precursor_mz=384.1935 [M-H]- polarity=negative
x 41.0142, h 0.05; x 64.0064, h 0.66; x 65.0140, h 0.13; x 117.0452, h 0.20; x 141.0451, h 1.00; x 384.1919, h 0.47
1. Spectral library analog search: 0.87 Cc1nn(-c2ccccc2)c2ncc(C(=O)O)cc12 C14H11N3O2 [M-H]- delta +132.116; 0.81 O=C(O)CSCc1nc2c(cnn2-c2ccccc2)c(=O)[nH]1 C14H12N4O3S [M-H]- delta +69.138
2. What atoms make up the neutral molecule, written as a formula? C22H23N7
3. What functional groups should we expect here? tertiary amine; aniline nitrogen; benzene ring; piperazine; pyrazole; pyrimidine
4. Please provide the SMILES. c1ccccc1-n1ncc2c(Nc3ccccc3)nc(N3CCN(C)CC3)nc21
5. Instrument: Orbitrap ID-X, MSn scans merged into one pseudo-MS2
6. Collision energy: stepped or merged NCE 20/40/60
